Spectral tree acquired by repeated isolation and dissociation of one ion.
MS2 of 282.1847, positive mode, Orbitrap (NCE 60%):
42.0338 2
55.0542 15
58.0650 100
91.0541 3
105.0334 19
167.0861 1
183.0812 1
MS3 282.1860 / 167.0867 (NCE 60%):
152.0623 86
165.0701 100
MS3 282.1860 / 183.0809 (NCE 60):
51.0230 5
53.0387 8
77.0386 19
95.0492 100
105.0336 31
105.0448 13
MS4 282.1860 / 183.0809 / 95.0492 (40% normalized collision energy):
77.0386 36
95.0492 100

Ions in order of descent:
C19H24NO+, minus C6H13NO gives C13H11+
C19H24NO+, minus C6H13N gives C13H11O+, minus C7H4 gives C6H7O+
1. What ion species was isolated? [M+H]+
2. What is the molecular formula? C19H23NO
3. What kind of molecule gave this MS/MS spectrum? Benzene and substituted derivatives / Diphenylmethanes
4. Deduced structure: CN(C)CC1CCOC1(c1ccccc1)c1ccccc1
5. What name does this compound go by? Blarcamesine
